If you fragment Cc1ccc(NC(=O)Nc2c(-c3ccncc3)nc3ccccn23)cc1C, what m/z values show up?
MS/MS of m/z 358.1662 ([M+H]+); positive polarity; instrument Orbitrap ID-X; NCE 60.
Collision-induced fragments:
80.0493:0.03 [C5H6N+]
94.0524:0.03
105.0447:0.03
107.0728:0.03 [C7H9N+]
118.0524:0.03 [C7H6N2+]
122.0963:0.04 [C8H12N+]
157.0759:0.02
182.0713:0.07
184.0869:0.14
208.0744:0.03
209.0821:0.40 [C12H9N4+]
211.0978:0.09 [C12H11N4+]
237.0770:1.00 [C13H9N4O+]
